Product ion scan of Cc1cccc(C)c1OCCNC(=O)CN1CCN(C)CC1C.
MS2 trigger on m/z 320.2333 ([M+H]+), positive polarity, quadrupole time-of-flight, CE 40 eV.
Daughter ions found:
n          m/z        Abund
1          70.0656    277
2          84.0812    296
3          97.0768    55
4          111.0922   21
5          112.1004   975
6          127.1239   999
